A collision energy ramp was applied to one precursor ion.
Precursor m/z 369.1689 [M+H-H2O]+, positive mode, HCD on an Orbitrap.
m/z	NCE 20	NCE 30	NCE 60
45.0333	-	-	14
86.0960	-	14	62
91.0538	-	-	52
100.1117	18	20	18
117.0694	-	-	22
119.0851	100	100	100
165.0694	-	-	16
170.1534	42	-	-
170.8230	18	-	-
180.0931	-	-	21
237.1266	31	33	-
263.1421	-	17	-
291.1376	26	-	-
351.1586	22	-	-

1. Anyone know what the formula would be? C22H26O6
2. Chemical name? Tofogliflozin
3. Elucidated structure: CCc1ccc(Cc2ccc3c(c2)C2(OC3)OC(CO)C(O)C(O)C2O)cc1
